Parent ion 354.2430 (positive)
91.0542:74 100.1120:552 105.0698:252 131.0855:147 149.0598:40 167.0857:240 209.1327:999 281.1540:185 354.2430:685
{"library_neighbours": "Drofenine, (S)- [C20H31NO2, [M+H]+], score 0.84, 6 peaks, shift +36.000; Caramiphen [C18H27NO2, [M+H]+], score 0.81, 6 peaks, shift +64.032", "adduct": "[M+H]+", "candidate_formulas": "C14H33FN5O2P (+0.4 ppm), C23H31NO2 (+0.7 ppm), C13H29F2N7O2 (+1.8 ppm), C20H32FNO3 (-2.5 ppm), C18H31F4NO (+4.4 ppm); 12 CHNOPSFCl formulas within 5 ppm", "formula": "C23H31NO2", "precursor_ion": "C23H32NO2+", "class": "Benzene and substituted derivatives / Diphenylmethanes", "groups": "ester, tertiary amine, benzene ring", "smiles": "C(C)N(CC)CCOC(=O)C(CCC)(c1ccccc1)c1ccccc1", "name": "proadifen", "instrument": "Orbitrap ID-X", "collision_energy": "20% (normalized)"}
